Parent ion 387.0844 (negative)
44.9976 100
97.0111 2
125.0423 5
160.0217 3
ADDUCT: [M+HCOO]-
FORMULA: C18H18N2OS2
GROUPS: amide, pyridine, thiophene
SMILES: Cc1ccsc1CCC(=O)NCc1ccnc(-c2ccsc2)c1
INSTRUMENT: Orbitrap ID-X
COLLISION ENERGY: NCE 60
